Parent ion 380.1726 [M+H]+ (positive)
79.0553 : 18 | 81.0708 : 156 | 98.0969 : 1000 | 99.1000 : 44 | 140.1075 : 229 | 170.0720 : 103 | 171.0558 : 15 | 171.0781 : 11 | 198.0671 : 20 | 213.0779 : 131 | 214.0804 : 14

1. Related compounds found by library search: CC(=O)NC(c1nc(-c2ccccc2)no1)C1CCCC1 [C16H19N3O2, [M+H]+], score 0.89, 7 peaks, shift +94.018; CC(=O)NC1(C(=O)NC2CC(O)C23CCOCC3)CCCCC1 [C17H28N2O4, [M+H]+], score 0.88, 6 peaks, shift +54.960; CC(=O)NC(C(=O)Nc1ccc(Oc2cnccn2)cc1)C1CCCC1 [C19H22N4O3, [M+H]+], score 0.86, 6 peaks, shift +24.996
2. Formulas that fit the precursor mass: C17H30FNO3S2 (+0.6 ppm), C20H21N5O3 (+2.3 ppm), C15H27FN3O5P (-5.0 ppm), C15H21F4N5O2 (+5.8 ppm); 77 CHNOPSFCl formulas within 10 ppm
3. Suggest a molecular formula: C20H21N5O3
4. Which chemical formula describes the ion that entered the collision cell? C20H22N5O3+
5. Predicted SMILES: CC(=O)NC(c1nc(-c2ccc(Oc3ncccn3)cc2)no1)C1CCCC1
6. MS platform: Bruker timsTOF Pro 2
7. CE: 40 eV
8. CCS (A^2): 198.2
